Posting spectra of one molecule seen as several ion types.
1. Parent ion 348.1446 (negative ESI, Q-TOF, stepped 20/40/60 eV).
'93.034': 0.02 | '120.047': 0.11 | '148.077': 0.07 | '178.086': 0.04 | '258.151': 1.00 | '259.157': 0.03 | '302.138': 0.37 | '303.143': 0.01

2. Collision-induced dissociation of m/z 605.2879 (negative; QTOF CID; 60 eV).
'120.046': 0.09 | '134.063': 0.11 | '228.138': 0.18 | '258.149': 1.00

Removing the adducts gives 303.1464 from 348.1446 as [M+HCOO]-, 303.1476 from 605.2879 as [2M-H]-.
Formula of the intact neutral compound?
C17H21NO4
Can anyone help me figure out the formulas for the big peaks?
from the [2M-H]- precursor, 258.149 C16H20NO2-; 228.138 C15H18NO-; 134.063 C8H8NO-; 120.046 C7H6NO-
Inferred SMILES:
COc1cc(CNC(=O)C2C3CCCCC32)ccc1C(=O)O
